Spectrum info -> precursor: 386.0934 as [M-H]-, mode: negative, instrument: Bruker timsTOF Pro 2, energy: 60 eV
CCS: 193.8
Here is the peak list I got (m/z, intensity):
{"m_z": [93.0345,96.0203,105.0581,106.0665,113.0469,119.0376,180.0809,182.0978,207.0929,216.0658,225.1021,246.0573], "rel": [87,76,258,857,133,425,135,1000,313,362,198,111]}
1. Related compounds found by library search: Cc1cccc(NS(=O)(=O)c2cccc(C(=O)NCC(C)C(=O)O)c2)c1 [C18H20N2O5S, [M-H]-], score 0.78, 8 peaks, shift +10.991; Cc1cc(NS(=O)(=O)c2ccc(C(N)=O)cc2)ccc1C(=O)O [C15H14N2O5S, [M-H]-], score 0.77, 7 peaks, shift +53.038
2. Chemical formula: C17H17N5O4S
3. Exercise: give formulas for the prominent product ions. 113.0469 C3H5N4O-, 106.0665 C7H8N-, 105.0581 C7H7N-
4. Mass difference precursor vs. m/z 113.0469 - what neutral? C14H11NO3S
5. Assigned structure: Cc1ccc(NS(=O)(=O)c2ccc(C(=O)NCc3n[nH]c(=O)[nH]3)cc2)cc1
